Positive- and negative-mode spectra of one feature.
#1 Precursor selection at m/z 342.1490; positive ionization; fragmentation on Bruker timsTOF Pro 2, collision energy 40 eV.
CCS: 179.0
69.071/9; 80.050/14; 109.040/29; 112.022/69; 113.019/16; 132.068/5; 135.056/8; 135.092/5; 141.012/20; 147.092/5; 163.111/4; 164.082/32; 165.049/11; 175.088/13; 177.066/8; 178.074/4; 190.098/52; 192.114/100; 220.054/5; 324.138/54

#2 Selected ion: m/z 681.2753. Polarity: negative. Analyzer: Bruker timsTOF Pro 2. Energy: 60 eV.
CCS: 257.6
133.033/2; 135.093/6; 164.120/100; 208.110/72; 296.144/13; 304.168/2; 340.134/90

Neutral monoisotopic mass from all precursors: 341.1417 from 342.1490 as [M+H]+, 341.1413 from 681.2753 as [2M-H]-.
1. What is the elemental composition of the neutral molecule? C15H23N3O4S
2. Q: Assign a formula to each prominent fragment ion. from the [2M-H]- precursor, 296.144 C14H22N3O2S-, 208.110 C10H14N3O2-, 164.120 C9H14N3-, 135.093 C8H11N2-
3. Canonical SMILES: Cc1nc(C2CCN(S(=O)(=O)CC3CCC3)CC2)[nH]c1C(=O)O
4. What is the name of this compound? 2-(1-cyclobutylmethanesulfonylpiperidin-4-yl)-4-methyl-1H-imidazole-5-carboxylic acid
